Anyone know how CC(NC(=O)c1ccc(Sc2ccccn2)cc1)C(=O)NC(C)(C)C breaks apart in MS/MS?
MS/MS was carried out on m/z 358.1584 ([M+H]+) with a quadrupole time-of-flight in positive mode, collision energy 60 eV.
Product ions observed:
strong (>30%): 186.0377
medium (5-30%): 214.0328 154.0654 185.0296 115.0546 188.0385
weak (<5%): 78.0341 153.0578 142.0654 216.0303
Collision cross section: 181.7
